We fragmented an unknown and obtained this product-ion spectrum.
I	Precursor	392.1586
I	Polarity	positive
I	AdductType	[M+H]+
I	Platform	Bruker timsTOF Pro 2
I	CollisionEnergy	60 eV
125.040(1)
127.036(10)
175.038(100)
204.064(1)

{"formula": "C20H20F3N3O2", "rdbe": "11", "groups": "phenol; tertiary amine; benzene ring; trifluoromethyl", "smiles": "CC(C)N(Cc1cc(O)cc(C(F)(F)F)c1)Cc1nnc(-c2ccccc2)o1"}
